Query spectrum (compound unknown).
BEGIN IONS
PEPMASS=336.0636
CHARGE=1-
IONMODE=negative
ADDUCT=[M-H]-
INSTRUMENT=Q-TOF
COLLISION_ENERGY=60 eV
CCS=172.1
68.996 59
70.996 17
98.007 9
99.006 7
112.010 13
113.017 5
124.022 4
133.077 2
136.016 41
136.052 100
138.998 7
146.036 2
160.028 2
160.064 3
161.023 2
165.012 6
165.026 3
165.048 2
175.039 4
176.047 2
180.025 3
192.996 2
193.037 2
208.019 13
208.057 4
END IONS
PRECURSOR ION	C12H13F3N3O3S-
FORMULA	C12H14F3N3O3S
RDBE	6
NAME	2,2,2-trifluoroethyl 2-[(4-methyl-1,3-thiazol-2-yl)carbamoyl]pyrrolidine-1-carboxylate
SMILES	Cc1csc(NC(=O)C2CCCN2C(=O)OCC(F)(F)F)n1
